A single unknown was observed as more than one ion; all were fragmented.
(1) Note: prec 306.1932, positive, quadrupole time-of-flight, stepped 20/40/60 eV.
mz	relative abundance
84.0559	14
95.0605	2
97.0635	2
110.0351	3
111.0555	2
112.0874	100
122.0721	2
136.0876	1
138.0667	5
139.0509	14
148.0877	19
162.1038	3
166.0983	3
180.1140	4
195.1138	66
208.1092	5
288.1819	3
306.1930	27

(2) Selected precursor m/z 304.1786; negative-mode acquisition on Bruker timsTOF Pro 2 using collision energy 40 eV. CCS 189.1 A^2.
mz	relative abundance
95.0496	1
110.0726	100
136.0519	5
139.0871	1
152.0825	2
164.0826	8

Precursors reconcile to 305.1859 from 306.1932 as [M+H]+, 305.1859 from 304.1786 as [M-H]-.
Q: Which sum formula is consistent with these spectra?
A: C15H23N5O2
Q: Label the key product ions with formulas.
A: from the [M-H]- precursor, 164.0826 C8H10N3O-, 136.0519 C6H6N3O-, 110.0726 C5H8N3-
Q: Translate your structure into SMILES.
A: CCc1cc(NC(=O)CCCc2nc(C(C)(C)C)no2)[nH]n1
Q: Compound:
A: 4-(3-tert-butyl-1,2,4-oxadiazol-5-yl)-N-(3-ethyl-1H-pyrazol-5-yl)butanamide
